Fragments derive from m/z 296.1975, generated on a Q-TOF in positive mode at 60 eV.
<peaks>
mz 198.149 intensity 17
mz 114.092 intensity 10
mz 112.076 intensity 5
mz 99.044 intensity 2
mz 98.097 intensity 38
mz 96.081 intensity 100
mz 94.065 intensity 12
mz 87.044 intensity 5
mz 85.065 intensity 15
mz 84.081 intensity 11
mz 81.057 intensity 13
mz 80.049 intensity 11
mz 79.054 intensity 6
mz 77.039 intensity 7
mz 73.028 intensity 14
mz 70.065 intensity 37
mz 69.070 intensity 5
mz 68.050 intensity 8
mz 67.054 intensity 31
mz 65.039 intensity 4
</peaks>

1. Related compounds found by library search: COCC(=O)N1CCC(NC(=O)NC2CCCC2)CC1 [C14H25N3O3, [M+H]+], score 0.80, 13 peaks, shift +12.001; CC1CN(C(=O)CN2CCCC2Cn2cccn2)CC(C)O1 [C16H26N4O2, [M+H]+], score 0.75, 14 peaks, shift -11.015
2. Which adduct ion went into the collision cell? [M+H]+
3. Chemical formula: C15H25N3O3
4. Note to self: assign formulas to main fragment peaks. 98.097 C6H12N+, 96.081 C6H10N+, 70.065 C4H8N+
5. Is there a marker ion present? 70.065 = pyrrolinium (proline/pyrrolidine immonium)
6. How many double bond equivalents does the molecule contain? 5
7. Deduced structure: CCc1nc(C2CCCN2CCOCC2CCCO2)no1
